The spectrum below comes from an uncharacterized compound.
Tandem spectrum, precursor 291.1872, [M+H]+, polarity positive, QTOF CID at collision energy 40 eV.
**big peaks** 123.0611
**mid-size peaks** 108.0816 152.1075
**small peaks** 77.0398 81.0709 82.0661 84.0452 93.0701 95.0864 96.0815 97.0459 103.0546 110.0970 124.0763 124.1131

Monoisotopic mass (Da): 290.1794
The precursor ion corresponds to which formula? C17H24FN2O+
Assign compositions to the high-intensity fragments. 152.1075 C9H14NO+, 123.0611 C8H8F+, 110.0970 C7H12N+, 103.0546 C8H7+, 96.0815 C6H10N+, 84.0452 C4H6NO+
Propose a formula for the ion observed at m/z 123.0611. C8H8F+
Single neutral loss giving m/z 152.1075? C8H10FN
Assigned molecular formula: C17H23FN2O
Ring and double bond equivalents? 7
Does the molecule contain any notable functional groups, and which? amide, secondary amine, benzene ring, piperidine, aryl fluoride
Canonical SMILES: C1C(C(=O)NCc2ccc(F)c(C)c2)C1C1CCNCC1
What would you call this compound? (1R,2S)-N-[(4-fluoro-3-methylphenyl)methyl]-2-(piperidin-4-yl)cyclopropane-1-carboxamide
